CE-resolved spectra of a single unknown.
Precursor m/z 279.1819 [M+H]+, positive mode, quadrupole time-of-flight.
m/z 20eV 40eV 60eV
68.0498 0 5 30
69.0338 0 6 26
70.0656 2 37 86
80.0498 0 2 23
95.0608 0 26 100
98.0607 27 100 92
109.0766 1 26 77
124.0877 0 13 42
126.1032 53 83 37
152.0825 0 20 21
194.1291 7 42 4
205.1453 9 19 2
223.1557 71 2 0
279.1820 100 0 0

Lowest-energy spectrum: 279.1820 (C14H23N4O2+) on top. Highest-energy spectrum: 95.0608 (C5H7N2+) on top.
Fragments	223.1557 C11H19N4O+, 205.1453 C11H17N4+, 194.1291 C10H16N3O+, 152.0825 C7H10N3O+, 126.1032 C6H12N3+, 124.0877 C6H10N3+, 109.0766 C6H9N2+, 98.0607 C5H8NO+
Formula	C14H22N4O2
Smiles	O=C(Nc1cn(C)nc1CC)C1CCN(C(=O)CC)C1
